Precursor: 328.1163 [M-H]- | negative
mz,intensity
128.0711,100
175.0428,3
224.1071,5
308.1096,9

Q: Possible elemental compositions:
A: C16H18F3NO3 (-0.9 ppm), C11H16FN7O4 (-3.7 ppm), C13H19F4NO4 (-4.4 ppm); 27 CHNOPSFCl formulas within 5 ppm
Q: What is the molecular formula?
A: C16H18F3NO3
Q: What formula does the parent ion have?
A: C16H17F3NO3-
Q: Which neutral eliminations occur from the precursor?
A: FH (hydrogen fluoride) to 308.1096
Q: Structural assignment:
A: O=C(O)C1CCCN(C(=O)CC(c2ccccc2)C(F)(F)F)C1
Q: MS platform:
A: Orbitrap ID-X
Q: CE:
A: NCE 30%
